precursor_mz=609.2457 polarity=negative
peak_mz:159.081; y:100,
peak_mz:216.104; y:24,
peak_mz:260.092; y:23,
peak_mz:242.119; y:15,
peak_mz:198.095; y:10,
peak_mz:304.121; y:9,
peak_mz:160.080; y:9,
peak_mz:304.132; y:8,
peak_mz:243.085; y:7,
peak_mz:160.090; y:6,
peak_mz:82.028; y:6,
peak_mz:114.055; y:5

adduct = [2M-H]-
formula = C16H19NO5
fragments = 304.121 C16H18NO5-; 260.092 C14H14NO4-; 242.119 C15H16NO2-; 216.104 C13H14NO2-; 160.090 C11H12O-; 159.081 C11H11O-; 114.055 C5H8NO2-
smiles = Cc1ccc(C)c2c(C)c(C(=O)NC(C(=O)O)C(C)O)oc12
name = (2S,3R)-3-hydroxy-2-[(3,4,7-trimethyl-1-benzofuran-2-yl)formamido]butanoic acid
instrument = Bruker timsTOF Pro 2
collision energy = 60 eV
ccs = 233.5
